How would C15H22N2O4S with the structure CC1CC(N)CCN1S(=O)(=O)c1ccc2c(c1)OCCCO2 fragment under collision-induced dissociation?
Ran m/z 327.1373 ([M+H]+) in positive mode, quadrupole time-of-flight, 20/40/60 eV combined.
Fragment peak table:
- (310.111 100.0)
- (149.060 88.1)
- (107.013 64.0)
- (213.022 60.9)
- (327.138 38.0)
- (242.049 14.9)
- (165.056 12.3)
- (77.039 11.2)
- (91.055 9.4)
- (177.067 9.2)
- (121.029 5.6)
- (256.064 5.0)
- (312.108 4.7)
- (93.034 4.3)
- (93.070 4.2)
